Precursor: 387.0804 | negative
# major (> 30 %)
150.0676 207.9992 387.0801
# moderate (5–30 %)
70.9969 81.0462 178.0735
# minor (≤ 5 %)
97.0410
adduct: [M-H]-
formula: C17H17ClN6OS
fragments: 207.9992 C10H7ClNS-; 178.0735 C7H8N5O-
smiles: Cc1nc(-c2ccc(Cl)cc2)sc1C(=O)NC(C)c1nnnn1C1CC1
name: 2-(4-chlorophenyl)-N-[1-(1-cyclopropyl-1H-1,2,3,4-tetrazol-5-yl)ethyl]-4-methyl-1,3-thiazole-5-carboxamide
instrument: Bruker timsTOF Pro 2
collision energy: 20 eV
ccs: 195.3
